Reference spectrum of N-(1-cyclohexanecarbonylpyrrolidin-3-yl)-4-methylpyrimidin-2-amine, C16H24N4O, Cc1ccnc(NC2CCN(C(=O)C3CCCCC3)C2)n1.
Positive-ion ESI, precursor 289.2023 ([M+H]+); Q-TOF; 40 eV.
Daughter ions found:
{179.1296, 100} = C9H15N4+
{83.0860, 60} = C6H11+
{162.1028, 43} = C9H12N3+
{110.0716, 35} = C5H8N3+
{134.0716, 33} = C7H8N3+
{150.1031, 20} = C8H12N3+
{151.0988, 16} = C7H11N4+
{70.0656, 12} = C4H8N+
{289.2029, 5} = C16H25N4O+
{147.0797, 3} = C10H11O+
{122.0716, 3} = C6H8N3+
{93.0455, 3} = C5H5N2+
CCS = 171.2
